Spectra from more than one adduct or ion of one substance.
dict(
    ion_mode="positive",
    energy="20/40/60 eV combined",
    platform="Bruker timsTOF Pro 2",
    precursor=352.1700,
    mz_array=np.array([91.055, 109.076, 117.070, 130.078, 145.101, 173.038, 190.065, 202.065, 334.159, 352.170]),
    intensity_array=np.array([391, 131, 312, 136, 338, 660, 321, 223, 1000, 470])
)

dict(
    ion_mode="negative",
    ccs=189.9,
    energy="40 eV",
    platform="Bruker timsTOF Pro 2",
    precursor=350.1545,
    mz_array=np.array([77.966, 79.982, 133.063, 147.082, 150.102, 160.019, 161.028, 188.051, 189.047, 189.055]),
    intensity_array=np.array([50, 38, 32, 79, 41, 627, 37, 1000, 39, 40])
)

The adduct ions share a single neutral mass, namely 351.1627 from 352.1700 as [M+H]+; 351.1618 from 350.1545 as [M-H]-.
Formula	C17H25N3O3S
Fragments	from the [M-H]- precursor, 160.019 C4H6N3O2S-; 147.082 C10H11O-; 79.982 H2NO2S-; 77.966 NO2S-
Smiles	c1ccccc1C(CNS(=O)(=O)c1cn(CC)c(C)n1)CC(C)O
Name	1-ethyl-N-(4-hydroxy-2-phenylpentyl)-2-methyl-1H-imidazole-4-sulfonamide
